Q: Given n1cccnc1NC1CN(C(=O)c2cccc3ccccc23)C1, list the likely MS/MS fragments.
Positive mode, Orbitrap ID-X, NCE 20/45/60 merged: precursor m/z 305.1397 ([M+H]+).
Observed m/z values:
x=96.0555 rel_int=3 id=C4H6N3+;
x=97.0397 rel_int=8 id=C4H5N2O+;
x=106.0400 rel_int=5 id=C5H4N3+;
x=108.0556 rel_int=7 id=C5H6N3+;
x=127.0548 rel_int=3 id=C10H7+;
x=134.0712 rel_int=45 id=C7H8N3+;
x=145.0651 rel_int=23;
x=152.0818 rel_int=7;
x=155.0491 rel_int=91 id=C11H7O+;
x=155.0608 rel_int=32;
x=305.1398 rel_int=100 id=C18H17N4O+
